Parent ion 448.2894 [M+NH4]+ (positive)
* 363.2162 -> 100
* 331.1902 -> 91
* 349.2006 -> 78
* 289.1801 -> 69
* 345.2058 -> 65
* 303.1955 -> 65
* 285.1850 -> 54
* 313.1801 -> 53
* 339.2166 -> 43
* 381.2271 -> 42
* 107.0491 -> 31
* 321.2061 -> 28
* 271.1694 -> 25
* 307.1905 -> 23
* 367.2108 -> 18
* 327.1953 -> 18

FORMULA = C22H38O8
FRAGMENTS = 363.2162 C21H31O5+; 349.2006 C20H29O5+; 345.2058 C21H29O4+; 339.2166 C19H31O5+; 331.1902 C20H27O4+; 303.1955 C19H27O3+; 289.1801 C18H25O3+; 285.1850 C19H25O2+
SMILES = COC1OC(OC)C(O)(CCC2(C)C(C)CCC3(C)C2CC(O)C(O)C32CO2)C1O
INSTRUMENT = Orbitrap ID-X
COLLISION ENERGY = NCE 15%
